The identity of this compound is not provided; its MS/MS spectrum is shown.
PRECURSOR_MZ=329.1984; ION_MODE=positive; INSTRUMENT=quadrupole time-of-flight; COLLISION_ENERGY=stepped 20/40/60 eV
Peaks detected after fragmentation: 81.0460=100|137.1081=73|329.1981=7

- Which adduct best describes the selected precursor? [M+H]+
- Best-fit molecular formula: C18H24N4O2
- Any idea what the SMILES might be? COCCc1ccc2oc(NCc3cnn(C(C)(C)C)c3)nc2c1
